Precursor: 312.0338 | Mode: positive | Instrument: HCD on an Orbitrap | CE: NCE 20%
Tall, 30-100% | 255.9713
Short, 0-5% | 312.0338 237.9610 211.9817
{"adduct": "[M+H]+", "neutral_mass": "311.0269", "neutral_losses": "C4H8 (butene) to 255.9713; C5H8O2 (a Boc group, as isobutene + CO2) to 211.9817", "formula": "C12H14BrN3O2", "smiles": "CC(C)(C)OC(=O)Nc1ccc2ncc(Br)n2c1"}
